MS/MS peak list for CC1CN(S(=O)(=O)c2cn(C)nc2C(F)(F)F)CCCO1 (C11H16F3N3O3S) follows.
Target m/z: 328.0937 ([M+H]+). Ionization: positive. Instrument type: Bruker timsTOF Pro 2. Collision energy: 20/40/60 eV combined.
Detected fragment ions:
70.0655:509 86.0602:693 98.0973:81 115.0998:999 130.0868:163 146.0292:184 149.0329:114 170.0024:90 212.9942:895 214.9913:62 222.0145:205 242.0206:93 270.0506:66 282.0524:72 284.0677:800 328.0938:286
